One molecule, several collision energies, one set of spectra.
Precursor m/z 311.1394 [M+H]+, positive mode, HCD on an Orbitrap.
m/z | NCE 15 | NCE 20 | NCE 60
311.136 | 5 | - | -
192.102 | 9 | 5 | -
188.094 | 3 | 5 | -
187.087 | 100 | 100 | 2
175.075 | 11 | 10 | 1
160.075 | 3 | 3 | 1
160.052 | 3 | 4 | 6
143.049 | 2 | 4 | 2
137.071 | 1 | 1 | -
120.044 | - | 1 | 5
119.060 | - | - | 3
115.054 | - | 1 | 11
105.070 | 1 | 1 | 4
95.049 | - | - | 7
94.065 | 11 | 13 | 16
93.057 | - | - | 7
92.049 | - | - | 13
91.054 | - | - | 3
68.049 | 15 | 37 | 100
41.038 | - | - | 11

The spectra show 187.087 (C11H11N2O+) as the strongest signal at low energy, with 68.049 (C4H6N+) taking its place at high energy.
FRAGMENTS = 187.087 C11H11N2O+; 175.075 C11H11O2+; 115.054 C9H7+; 94.065 C6H8N+; 92.049 C6H6N+; 68.049 C4H6N+; 41.038 C3H5+
FORMULA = C18H18N2O3
SMILES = COc1ccccc1OCC#CCNC(=O)Nc1ccccc1
